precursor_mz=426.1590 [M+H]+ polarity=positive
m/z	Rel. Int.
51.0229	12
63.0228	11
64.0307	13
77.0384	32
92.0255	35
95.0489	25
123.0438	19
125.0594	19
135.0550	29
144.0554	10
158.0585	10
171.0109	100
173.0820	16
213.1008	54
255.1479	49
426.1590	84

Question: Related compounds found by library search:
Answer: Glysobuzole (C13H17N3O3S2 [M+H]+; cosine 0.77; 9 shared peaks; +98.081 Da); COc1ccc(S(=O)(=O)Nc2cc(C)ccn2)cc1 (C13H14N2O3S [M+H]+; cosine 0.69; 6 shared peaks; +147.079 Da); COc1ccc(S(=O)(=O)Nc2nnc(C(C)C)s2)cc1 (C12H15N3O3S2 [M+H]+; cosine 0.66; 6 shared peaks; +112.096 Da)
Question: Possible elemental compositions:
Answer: C19H25F2N5S2 (-0.5 ppm), C21H23N5O3S (-1.0 ppm), C21H21ClFN7 (-3.2 ppm), C14H29F2NO9S (-3.3 ppm), C17H32Cl2F3NOS (-3.9 ppm); 83 CHNOPSFCl formulas within 5 ppm
Question: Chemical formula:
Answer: C21H23N5O3S
Question: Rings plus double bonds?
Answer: 13
Question: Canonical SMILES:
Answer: n1nc(CC(C)C)n2c1c(N(C)S(=O)(=O)c1ccc(OC)cc1)nc1ccccc12
Question: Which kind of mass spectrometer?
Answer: Orbitrap ID-X, MSn scans merged into one pseudo-MS2
Question: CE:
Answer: merged NCE 20/30/40/60
